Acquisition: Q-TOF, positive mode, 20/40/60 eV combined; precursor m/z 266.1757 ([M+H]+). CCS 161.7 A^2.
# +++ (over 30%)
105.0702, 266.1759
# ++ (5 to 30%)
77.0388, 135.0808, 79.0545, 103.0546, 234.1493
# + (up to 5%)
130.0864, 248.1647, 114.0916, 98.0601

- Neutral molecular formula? C15H23NO3
- Groups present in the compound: alcohol, methoxy, tertiary amine, benzene ring, pyrrolidine
- Molecular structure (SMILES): C1(OC)CC(CO)N(Cc2cccc(COC)c2)C1
